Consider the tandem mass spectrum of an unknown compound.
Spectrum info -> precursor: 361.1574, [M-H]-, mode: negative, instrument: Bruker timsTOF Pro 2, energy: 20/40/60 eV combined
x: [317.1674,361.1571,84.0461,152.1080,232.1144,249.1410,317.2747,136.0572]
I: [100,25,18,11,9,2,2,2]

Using [M-H]-, the arithmetic 361.1574 + 1.0073 gives 362.1647 Da for M.
75 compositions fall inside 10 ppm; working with C19H23FN2O4 (+1.4 ppm; RDBE 9).
Proposed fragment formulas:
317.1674 C18H22FN2O2-, loss of carbon dioxide (CO2)
232.1144 C14H15FNO-, loss of C5H7NO3
152.1080 C9H14NO-, loss of C10H8FNO3
84.0461 C4H6NO-, loss of C15H16FNO3
Possible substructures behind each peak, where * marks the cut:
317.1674 *C1(C(=O)N2CCC(C(=O)NCc3ccc(C)c(F)c3)CC2)CC1
232.1144 *CCC(CC*)C(=O)NCc1ccc(C)c(F)c1
152.1080 *C1CCN(C(=O)C2(*)CC2)CC1
The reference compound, Cc1ccc(CNC(=O)C2CCN(C(=O)C3(C(=O)O)CC3)CC2)cc1F, has the formula C19H23FN2O4.
